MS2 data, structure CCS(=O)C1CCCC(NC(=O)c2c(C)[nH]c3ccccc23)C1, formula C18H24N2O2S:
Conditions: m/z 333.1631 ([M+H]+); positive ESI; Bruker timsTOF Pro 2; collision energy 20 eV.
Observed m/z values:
(98.0972,2)
(132.0817,11)
(158.0610,78)
(176.1114,100)
(202.0904,36)
(255.1500,9)
(333.1633,4)
